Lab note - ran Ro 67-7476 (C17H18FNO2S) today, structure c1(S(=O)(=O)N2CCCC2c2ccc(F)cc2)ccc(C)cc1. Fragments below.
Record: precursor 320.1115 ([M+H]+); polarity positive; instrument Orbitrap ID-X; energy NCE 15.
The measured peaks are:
strong (>30%): 149.076
medium (5-30%): 155.016 172.043 184.043 320.112
weak (<5%): 224.074
